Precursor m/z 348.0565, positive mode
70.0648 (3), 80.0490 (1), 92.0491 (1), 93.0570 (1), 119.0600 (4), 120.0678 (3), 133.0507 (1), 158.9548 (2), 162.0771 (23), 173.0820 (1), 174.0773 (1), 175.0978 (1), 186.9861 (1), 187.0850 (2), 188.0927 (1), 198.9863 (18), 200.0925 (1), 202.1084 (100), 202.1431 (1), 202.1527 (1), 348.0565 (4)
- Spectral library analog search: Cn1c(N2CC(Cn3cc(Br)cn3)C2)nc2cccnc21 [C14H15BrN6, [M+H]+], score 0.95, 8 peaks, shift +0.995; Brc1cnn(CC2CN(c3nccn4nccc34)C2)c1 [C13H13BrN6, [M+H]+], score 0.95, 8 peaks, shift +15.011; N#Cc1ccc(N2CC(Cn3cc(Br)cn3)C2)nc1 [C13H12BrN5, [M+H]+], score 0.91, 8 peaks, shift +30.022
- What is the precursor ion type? [M+H]+
- Monoisotopic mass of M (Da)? 347.0494
- Which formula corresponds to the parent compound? C13H14BrN7
- Fragment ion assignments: 202.1084 C10H12N5+, 198.9863 C7H8BrN2+, 162.0771 C7H8N5+, 120.0678 C7H8N2+, 119.0600 C7H7N2+
- Neutral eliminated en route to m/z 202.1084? C3H3BrN2
- Structure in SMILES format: Cn1ncc2c(N3CC(Cn4cc(Br)cn4)C3)ncnc21
- MS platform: Orbitrap ID-X
- Collision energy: NCE 45%
